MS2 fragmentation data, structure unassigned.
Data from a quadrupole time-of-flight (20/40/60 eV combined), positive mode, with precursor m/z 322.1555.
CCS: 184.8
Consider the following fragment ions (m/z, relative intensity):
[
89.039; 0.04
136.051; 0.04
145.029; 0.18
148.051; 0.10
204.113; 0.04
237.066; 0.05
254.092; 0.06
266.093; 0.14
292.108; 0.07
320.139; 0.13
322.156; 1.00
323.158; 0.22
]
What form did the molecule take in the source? [M+H]+
Give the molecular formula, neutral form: C19H19N3O2
Annotation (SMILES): c1cccc2oc(C(=O)Nc3ccc(N4CCCCC4)nc3)cc12
